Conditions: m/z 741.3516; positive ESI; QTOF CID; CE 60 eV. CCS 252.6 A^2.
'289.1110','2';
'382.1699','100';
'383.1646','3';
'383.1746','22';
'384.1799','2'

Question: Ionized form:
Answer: [2M+Na]+
Question: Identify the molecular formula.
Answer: C20H23F2N3O
Question: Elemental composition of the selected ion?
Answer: C40H46F4N6NaO2+
Question: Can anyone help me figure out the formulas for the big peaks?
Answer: 382.1699 C20H23F2N3NaO+
Question: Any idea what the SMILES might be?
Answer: CCN(Cc1ccccn1)C1CCCN(Cc2ccc(F)cc2F)C1=O
